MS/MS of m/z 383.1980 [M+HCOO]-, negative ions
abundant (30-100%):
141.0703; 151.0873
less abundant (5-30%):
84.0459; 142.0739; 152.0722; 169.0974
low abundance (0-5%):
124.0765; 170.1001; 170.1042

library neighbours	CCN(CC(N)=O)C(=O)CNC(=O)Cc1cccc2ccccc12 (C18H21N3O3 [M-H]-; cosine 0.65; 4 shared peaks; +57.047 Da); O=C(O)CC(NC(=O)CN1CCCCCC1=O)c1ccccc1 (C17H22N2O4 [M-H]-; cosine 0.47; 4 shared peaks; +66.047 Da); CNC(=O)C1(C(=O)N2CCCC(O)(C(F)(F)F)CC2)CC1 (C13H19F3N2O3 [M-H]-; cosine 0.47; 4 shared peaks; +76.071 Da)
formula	C21H26N2O2
smiles	CC(Cc1ccc2ccccc2c1)NC(=O)CCCNC(=O)C1CC1
instrument	Bruker timsTOF Pro 2
collision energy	40 eV
ccs	195.3
